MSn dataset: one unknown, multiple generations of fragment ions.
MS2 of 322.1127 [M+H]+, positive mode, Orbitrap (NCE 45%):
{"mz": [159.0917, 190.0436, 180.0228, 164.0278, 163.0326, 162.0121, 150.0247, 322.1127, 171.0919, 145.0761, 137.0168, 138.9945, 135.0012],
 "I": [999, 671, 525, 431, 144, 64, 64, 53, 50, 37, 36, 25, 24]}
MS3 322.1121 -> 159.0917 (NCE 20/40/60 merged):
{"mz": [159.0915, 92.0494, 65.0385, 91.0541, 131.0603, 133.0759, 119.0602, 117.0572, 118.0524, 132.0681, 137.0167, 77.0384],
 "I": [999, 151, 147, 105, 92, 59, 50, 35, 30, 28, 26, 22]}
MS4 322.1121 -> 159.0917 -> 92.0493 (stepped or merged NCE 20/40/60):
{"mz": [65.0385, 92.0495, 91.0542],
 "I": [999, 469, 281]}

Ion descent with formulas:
C17H16N5S+ -(C7H5N3S)-> C10H11N2+
{"formula": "C17H15N5S", "smiles": "c1cccc2nc(C)n(C3CN(c4nc5cnccc5s4)C3)c12"}
